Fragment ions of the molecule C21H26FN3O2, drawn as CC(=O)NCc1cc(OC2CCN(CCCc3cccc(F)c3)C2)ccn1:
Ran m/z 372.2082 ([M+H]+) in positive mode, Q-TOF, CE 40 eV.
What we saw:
* 70.066(4) <C4H8N+>
* 84.082(63) <C5H10N+>
* 108.045(6)
* 109.046(68) <C7H6F+>
* 125.072(18)
* 137.078(3) <C9H10F+>
* 149.072(8)
* 166.104(3) <C10H13FN+>
* 167.082(13) <C8H11N2O2+>
* 206.135(100) <C13H17FN+>
CCS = 183.6
